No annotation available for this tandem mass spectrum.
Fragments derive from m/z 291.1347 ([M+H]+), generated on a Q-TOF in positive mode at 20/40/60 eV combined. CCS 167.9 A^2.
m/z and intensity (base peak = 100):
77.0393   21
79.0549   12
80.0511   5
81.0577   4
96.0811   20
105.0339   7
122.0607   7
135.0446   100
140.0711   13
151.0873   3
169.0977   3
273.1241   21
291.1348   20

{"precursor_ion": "C15H19N2O4+", "formula": "C15H18N2O4", "smiles": "O=C(NCc1cccc2c1OCO2)N1CC(O)(C2CC2)C1"}
